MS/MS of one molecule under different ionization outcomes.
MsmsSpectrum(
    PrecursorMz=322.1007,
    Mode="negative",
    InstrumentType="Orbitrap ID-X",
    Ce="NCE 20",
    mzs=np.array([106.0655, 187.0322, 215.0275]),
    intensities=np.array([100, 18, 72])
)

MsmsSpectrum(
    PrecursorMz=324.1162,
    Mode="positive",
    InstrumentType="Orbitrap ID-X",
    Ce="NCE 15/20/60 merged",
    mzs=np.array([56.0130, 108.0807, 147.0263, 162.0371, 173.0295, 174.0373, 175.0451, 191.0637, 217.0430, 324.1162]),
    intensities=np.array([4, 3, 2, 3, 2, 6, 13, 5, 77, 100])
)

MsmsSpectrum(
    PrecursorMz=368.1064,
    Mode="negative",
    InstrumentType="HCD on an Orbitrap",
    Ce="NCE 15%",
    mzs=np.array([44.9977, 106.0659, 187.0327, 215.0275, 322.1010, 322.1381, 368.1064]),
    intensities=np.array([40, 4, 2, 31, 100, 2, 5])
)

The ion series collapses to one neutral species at 323.1080 from 322.1007 as [M-H]-, 323.1089 from 324.1162 as [M+H]+, 323.1082 from 368.1064 as [M+HCOO]-.
FORMULA: C18H17N3OS
FRAGMENTS: from the [M-H]- precursor, 215.0275 C11H7N2OS-, 187.0322 C10H7N2S-, 106.0655 C7H8N-
SMILES: Cc1cccc(NC(=O)NCc2cncc(-c3ccsc3)c2)c1
